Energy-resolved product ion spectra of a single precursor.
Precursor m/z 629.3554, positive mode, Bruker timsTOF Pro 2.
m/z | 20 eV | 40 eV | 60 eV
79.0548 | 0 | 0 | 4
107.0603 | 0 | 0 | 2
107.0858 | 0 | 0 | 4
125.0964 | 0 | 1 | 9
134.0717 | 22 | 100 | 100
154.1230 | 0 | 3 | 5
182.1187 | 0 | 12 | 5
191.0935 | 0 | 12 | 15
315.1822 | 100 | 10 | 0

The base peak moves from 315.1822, C17H23N4O2+, at the lowest energy to 134.0717, C7H8N3+, at the highest.
How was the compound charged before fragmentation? [2M+H]+. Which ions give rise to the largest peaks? 315.1822 C17H23N4O2+; 191.0935 C9H11N4O+; 182.1187 C10H16NO2+; 134.0717 C7H8N3+. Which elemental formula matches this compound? C17H22N4O2. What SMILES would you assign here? O=C(CCC1CCCC1)NCC(=O)Nc1ccc2c[nH]nc2c1.
